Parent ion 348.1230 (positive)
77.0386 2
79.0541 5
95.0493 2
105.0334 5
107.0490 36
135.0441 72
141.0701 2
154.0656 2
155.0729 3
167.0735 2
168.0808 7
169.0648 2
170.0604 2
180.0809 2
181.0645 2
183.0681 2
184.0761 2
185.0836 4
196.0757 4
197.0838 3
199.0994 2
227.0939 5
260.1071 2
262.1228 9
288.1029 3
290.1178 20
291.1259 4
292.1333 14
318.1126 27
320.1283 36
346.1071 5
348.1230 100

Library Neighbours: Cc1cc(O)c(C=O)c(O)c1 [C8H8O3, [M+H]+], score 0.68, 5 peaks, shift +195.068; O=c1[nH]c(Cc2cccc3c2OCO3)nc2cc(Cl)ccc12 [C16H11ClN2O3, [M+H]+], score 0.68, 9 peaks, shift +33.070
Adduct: [M+H]+
Candidate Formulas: C21H17NO4 (-0.1 ppm), C13H18F5NO4 (+0.4 ppm), C13H22Cl2F3N3 (+4.1 ppm), C14H19F6NS (+4.3 ppm); 41 CHNOPSFCl formulas within 5 ppm
Formula: C21H17NO4
Neutral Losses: CO (carbon monoxide) to 320.1283
Diagnostic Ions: 135.0441 = methylenedioxybenzyl or methoxybenzoyl; 107.0490 = hydroxybenzyl
Groups: benzene ring; pyridine
Smiles: c1c(Cc2ccc3c(c2)OCO3)cncc1Cc1ccc2c(c1)OCO2
Instrument: Orbitrap ID-X
Collision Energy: NCE 60
